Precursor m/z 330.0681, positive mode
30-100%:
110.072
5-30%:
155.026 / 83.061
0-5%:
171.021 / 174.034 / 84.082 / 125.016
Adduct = [M+H]+
Neutral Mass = 329.0601
Formula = C13H16ClN3O3S
Precursor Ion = C13H17ClN3O3S+
Fragments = 155.026 C8H8ClO+, 110.072 C5H8N3+, 83.061 C4H7N2+
Smiles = COc1cc(C)c(S(=O)(=O)Nc2cc(C)nn2C)cc1Cl
Name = 5-chloro-N-(1,3-dimethyl-1H-pyrazol-5-yl)-4-methoxy-2-methylbenzene-1-sulfonamide
Instrument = Bruker timsTOF Pro 2
Collision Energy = 40 eV
Ccs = 173.7
